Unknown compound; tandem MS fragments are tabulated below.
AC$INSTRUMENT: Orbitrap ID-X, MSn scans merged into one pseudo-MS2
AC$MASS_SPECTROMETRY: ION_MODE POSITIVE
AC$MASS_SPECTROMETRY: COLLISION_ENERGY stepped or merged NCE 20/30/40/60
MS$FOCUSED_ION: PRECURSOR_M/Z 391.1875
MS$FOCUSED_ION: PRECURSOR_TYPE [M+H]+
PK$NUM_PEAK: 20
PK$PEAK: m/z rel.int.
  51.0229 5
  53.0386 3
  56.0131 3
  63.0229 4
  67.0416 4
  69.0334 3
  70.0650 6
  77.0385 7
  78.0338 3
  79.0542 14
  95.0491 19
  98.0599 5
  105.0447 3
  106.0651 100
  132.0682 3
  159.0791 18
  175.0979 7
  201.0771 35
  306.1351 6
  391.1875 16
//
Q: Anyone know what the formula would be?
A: C21H22N6O2
Q: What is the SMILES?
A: O=C(NCc1ccc(-n2ccnc2)nc1)Nc1ccc(CN2CCCC2=O)cc1
